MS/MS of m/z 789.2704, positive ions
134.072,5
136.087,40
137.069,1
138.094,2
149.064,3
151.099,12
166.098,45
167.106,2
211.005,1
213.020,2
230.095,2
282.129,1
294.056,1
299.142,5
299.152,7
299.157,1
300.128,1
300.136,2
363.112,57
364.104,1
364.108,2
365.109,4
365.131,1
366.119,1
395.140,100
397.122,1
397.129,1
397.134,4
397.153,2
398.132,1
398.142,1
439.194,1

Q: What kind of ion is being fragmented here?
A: [2M+H]+
Q: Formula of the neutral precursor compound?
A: C17H22N4O5S
Q: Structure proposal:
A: COCc1nc2n(n1)CCCC2NS(=O)(=O)c1ccc2c(c1)OCCCO2
Q: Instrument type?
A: Bruker timsTOF Pro 2
Q: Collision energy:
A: 60 eV
Q: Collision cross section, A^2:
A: 275.0
